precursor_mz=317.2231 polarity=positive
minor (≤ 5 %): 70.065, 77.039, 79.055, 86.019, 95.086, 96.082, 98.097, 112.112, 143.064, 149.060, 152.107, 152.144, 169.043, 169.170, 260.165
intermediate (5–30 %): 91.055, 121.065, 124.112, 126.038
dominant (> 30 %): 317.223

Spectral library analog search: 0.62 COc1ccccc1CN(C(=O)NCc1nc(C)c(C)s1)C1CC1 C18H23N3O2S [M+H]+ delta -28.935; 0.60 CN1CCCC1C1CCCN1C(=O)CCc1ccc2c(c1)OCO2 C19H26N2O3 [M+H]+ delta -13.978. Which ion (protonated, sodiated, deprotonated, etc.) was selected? [M+H]+. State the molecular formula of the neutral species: C19H28N2O2. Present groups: amide; methoxy; tertiary amine; benzene ring; pyrrolidine. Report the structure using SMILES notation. CCN1CCCC1C1CCCN1C(=O)Cc1cccc(OC)c1. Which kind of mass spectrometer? Bruker timsTOF Pro 2. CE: 20/40/60 eV combined. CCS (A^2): 174.1.
